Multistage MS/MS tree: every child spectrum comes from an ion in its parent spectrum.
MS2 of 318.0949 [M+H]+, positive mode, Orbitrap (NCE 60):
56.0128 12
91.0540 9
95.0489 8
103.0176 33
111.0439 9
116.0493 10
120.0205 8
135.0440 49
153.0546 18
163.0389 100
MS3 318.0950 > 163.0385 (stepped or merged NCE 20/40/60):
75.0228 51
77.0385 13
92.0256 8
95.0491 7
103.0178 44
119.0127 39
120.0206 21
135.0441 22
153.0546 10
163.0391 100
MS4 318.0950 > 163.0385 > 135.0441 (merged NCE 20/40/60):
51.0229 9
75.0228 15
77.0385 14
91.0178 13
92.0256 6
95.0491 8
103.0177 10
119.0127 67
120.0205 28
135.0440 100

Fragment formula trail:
C14H15F3NO4+ -(C5H8F3NO)-> C9H7O3+ -(CO)-> C8H7O2+
- Molecular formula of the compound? C14H14F3NO4
- What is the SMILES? COC(=O)c1ccc(C(=O)N2CC(OCC(F)(F)F)C2)cc1
